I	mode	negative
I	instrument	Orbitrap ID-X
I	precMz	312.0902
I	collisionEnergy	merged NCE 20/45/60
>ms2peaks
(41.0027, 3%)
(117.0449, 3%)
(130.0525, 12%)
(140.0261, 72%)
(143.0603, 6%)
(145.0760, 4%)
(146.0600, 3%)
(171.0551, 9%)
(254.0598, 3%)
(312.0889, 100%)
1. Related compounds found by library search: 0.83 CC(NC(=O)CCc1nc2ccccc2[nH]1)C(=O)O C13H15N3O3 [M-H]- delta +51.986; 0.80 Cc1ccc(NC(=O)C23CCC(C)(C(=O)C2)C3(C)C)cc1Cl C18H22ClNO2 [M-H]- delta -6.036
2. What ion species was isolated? [M-H]-
3. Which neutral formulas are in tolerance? C9H17ClF5N3O (-1.8 ppm), C12H21F2NO2S2 (-2.2 ppm), C17H16ClN3O (-2.3 ppm), C18H11N5O (+3.6 ppm), C10H12F5N5O (+4.1 ppm); 22 CHNOPSFCl formulas within 5 ppm
4. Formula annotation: C17H16ClN3O
5. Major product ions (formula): 171.0551 C10H7N2O-, 143.0603 C9H7N2-, 130.0525 C8H6N2-
6. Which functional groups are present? amide, benzene ring, imidazole, aryl chloride
7. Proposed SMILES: Cc1ccc(NC(=O)CCc2ccc3nc[nH]c3c2)cc1Cl
8. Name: 3-(1H-1,3-BENZODIAZOL-5-YL)-N-(3-CHLORO-4-METHYLPHENYL)PROPANAMIDE
